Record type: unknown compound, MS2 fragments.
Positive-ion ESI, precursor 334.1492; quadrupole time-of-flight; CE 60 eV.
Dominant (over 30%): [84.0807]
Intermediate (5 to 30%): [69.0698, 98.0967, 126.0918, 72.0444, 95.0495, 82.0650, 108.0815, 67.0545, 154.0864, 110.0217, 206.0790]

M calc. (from [M+H]+): 334.1492 - 1.0073 = 333.1419 Da
formula_candidates=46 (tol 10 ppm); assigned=C13H18F3N5O2; error=+2.0 ppm; rdbe=6
The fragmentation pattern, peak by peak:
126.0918 C7H12NO+, loss of C6H7F3N4O
98.0967 C6H12N+, loss of C7H7F3N4O2
84.0807 C5H10N+, loss of C8H9F3N4O2
72.0444 C3H6NO+, loss of C10H13F3N4O
69.0698 C5H9+, loss of C8H10F3N5O2
Compound: CN1CCCCC(C(=O)NCC(n2cncn2)C(F)(F)F)C1=O; Formula: C13H18F3N5O2
